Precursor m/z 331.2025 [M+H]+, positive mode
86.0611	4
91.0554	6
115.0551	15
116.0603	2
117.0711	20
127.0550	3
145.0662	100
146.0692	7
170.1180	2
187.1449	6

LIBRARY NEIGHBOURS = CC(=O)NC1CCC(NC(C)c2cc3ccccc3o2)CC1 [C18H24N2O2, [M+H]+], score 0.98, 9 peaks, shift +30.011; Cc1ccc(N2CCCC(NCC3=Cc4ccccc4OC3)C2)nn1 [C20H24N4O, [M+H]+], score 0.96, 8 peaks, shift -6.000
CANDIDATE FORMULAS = C19H26N2O3 (+2.7 ppm), C19H29ClF2 (+8.0 ppm), C24H26O (-9.5 ppm); 25 CHNOPSFCl formulas within 10 ppm
FORMULA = C19H26N2O3
RDBE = 8
SMILES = CC(NC(=O)CCCNC(=O)C(C)(C)C)c1cc2ccccc2o1
INSTRUMENT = Bruker timsTOF Pro 2
COLLISION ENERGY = stepped 20/40/60 eV
CCS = 190.9
